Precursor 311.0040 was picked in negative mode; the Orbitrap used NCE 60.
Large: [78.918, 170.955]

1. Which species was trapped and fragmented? [M-H]-
2. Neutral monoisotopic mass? 312.0110
3. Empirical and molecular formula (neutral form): C12H13BrN2O3
4. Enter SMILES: O=C(O)C1CCC(C(=O)Nc2ccc(Br)cn2)C1
